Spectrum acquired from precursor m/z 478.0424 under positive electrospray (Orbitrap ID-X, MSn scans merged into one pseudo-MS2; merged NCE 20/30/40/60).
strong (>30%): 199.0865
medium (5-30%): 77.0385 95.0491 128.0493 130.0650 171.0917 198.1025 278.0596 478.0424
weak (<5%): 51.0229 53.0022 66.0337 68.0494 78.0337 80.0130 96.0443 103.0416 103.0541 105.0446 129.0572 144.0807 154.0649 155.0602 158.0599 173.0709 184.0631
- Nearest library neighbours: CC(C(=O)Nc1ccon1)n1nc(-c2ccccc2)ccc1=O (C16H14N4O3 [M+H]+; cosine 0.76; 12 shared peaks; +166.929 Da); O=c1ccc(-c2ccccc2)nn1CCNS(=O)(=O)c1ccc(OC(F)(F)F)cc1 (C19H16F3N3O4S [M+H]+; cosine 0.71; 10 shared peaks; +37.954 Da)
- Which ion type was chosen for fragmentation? [M+H]+
- What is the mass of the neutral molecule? 477.0358
- What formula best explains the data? C20H20BrN3O4S
- Major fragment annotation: 278.0596 C12H12N3O3S+, 199.0865 C12H11N2O+, 198.1025 C12H12N3+, 171.0917 C11H11N2+, 77.0385 C6H5+
- Going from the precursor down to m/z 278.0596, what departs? C8H9BrO
- how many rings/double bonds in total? 12
- Output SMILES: CCOc1ccc(Br)cc1S(=O)(=O)NCCn1nc(-c2ccccc2)ccc1=O
